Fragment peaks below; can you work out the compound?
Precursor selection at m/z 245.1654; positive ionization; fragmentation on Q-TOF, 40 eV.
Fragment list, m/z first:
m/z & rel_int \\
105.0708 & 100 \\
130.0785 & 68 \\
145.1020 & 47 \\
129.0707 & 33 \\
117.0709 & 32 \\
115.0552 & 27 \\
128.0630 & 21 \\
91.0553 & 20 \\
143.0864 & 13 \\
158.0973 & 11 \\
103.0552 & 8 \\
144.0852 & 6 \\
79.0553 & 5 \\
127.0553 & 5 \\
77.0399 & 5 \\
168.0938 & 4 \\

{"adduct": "[M+H]+", "neutral_mass": "244.1576", "precursor_ion": "C15H21N2O+", "fragments": "145.1020 C11H13+; 130.0785 C10H10+; 129.0707 C10H9+; 128.0630 C10H8+; 117.0709 C9H9+; 115.0552 C9H7+; 105.0708 C8H9+; 91.0553 C7H7+", "diagnostic_ions": "91.0553 = benzyl/tropylium", "formula": "C15H20N2O", "rdbe": "7", "groups": "amide, secondary amine, benzene ring", "smiles": "c1(C2CC(NC3(C(N)=O)CC3)C2)ccc(C)cc1"}
